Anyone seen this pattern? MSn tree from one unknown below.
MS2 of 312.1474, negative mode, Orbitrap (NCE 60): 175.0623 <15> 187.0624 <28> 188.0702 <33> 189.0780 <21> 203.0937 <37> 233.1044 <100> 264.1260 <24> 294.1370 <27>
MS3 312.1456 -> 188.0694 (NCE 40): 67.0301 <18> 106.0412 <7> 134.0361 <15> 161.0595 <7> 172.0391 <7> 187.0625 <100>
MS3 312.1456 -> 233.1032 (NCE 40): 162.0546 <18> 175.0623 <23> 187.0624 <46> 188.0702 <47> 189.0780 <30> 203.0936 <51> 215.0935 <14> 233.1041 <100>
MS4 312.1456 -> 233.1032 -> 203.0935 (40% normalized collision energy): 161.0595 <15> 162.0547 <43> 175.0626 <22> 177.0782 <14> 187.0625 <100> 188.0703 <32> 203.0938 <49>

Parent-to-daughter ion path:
C16H18N5O2- -(C7H10NO)-> C9H8N4O-
C16H18N5O2- -(C5H5N)-> C11H13N4O2- -(CH2O)-> C10H11N4O-
Adduct	[M-H]-
Formula	C16H19N5O2
Smiles	O1CCN(c2nc(C)c(NC(=O)c3ccncc3)c(C)n2)CC1
